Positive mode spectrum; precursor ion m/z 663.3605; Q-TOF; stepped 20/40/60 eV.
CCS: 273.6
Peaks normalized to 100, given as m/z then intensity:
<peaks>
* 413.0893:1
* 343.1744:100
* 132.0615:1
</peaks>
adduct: [2M+Na]+
neutral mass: 320.1848
formula: C16H24N4O3
precursor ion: C32H48N8NaO6+
